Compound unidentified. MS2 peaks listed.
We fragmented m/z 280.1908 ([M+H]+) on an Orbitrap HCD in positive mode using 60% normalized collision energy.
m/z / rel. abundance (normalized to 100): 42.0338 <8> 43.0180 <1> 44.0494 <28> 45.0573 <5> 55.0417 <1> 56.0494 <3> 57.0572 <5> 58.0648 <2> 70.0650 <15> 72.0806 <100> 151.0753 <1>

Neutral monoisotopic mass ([M+H]+): 280.1908 - 1.0073 = 279.1835 Da
The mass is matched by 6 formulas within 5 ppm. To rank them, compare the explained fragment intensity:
C16H25NO3 +0.3 ppm, 100%
C11H26ClN5O +3.4 ppm, 100%
C9H25N7OS -2.2 ppm, 99%
C13H26FNO4 -3.8 ppm, 99%
Candidate C16H25NO3 preferred (+0.3 ppm, RDBE 5); candidates such as C11H26ClN5O achieve the same coverage only with more heteroatom kinds.
Breaking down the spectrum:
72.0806 C4H10N+, loss of C12H16O3
70.0650 C4H8N+, loss of C12H18O3
57.0572 C3H7N+, loss of C13H19O3
56.0494 C3H6N+, loss of C13H20O3
45.0573 C2H7N+, loss of C14H19O3
44.0494 C2H6N+, loss of C14H20O3
42.0338 C2H4N+, loss of C14H22O3
Substructures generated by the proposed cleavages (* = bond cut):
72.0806 *CCN(C)C
70.0650 *CCN(C)C
57.0572 *CN(C)C
56.0494 *CN(C)C
Hit: Moxisylyte, C16H25NO3, CC(=O)Oc1cc(C(C)C)c(OCCN(C)C)cc1C
Likely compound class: Prenol lipids / Monoterpenoids
